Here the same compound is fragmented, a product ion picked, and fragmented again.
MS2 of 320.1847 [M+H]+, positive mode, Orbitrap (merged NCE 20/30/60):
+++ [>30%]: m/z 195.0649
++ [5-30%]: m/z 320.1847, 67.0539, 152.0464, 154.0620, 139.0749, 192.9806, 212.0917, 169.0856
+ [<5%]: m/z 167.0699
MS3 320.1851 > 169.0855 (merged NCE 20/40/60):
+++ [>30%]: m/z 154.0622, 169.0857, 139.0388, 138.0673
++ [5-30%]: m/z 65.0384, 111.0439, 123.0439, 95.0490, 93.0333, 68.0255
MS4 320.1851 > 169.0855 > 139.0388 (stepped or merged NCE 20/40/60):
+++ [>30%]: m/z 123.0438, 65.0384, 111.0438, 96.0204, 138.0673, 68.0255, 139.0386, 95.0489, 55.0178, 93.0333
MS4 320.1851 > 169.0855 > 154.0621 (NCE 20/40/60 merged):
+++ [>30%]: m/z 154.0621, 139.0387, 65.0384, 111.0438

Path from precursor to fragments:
C18H26NO4+ -(C9H13NO)-> C9H13O3+ -(C2H6)-> C7H7O3+
C18H26NO4+ -(C9H13NO)-> C9H13O3+ -(CH3)-> C8H10O3+
{"formula": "C18H25NO4", "smiles": "COc1cc(C(=O)NCCC2=CCCCC2)cc(OC)c1OC"}
